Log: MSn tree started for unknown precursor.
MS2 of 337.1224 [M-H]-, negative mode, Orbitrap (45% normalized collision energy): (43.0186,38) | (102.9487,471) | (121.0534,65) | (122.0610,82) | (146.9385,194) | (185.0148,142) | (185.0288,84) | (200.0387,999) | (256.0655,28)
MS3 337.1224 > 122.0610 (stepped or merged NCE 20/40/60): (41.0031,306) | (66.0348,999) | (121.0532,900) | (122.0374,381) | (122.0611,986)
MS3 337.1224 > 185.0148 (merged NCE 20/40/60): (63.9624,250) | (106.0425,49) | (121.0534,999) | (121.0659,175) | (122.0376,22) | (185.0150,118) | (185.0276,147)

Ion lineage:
C16H21N2O4S- -(C9H13NO3S)-> C7H8NO-
C16H21N2O4S- -(C9H14NO)-> C7H7NO3S-
Formula: C16H22N2O4S
What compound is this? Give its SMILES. COc1ccc(S(=O)(=O)NCCC(O)c2cccn2C)c(C)c1
